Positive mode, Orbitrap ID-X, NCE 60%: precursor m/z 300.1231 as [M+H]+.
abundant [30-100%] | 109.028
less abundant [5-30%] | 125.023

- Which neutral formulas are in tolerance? C17H17NO4 (+0.2 ppm), C9H21N3O6S (+2.4 ppm), C10H23ClN3O3P (-2.4 ppm), C12H20F3NO2S (-2.9 ppm); 17 CHNOPSFCl formulas within 5 ppm
- What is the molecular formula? C17H17NO4
- Which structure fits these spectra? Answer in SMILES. O=C(O)Cc1occc1C(=O)N1CCc2ccccc2CC1
